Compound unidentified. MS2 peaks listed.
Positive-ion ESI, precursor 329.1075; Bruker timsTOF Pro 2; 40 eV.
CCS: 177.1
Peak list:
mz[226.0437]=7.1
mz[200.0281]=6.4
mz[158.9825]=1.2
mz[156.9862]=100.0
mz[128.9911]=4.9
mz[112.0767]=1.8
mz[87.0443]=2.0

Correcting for [M+H]+, the parent compound comes out at 329.1075 - 1.0073 = 328.1002 Da.
Elemental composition C15H18ClFN2O3 (+3.7 ppm, RDBE 7), picked from 75 formulas within 10 ppm.
MS2 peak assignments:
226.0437 C11H10ClFNO+, loss of C4H9NO2
200.0281 C9H8ClFNO+, loss of C6H11NO2
156.9862 C7H3ClFO+, loss of C8H16N2O2
128.9911 C6H3ClF+, loss of C9H16N2O3
Interpreted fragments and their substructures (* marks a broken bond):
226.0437 *CCN(CC*)C(=O)c1ccc(Cl)cc1F
156.9862 *C(=O)c1ccc(Cl)cc1F
128.9911 *c1ccc(Cl)cc1F
This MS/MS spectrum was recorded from c1cc(Cl)cc(F)c1C(=O)N1CCN(CCCC(=O)O)CC1, which has the formula C15H18ClFN2O3.
